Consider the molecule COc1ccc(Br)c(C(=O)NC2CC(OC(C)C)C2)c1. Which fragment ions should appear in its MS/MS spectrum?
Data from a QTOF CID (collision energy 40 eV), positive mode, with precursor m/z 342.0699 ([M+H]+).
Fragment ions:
strong (>30%): 212.955 [C8H6BrO2+]
medium (5-30%): 154.950 [C6H4Br+] 169.937 [C6H3BrO+] 184.960 [C7H6BrO+]
weak (<5%): 78.047 [C6H6+]
CCS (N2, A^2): 169.6
